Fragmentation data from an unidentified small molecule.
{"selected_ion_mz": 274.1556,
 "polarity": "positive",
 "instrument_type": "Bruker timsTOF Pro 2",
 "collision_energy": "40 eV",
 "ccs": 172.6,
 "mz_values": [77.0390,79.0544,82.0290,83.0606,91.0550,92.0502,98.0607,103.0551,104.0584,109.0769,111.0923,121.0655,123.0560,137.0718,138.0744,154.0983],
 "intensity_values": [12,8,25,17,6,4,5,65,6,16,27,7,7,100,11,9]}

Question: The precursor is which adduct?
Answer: [M+H]+
Question: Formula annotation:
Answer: C15H19N3O2
Question: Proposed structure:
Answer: CCc1nn(C)cc1C(=O)NC(CO)c1ccccc1
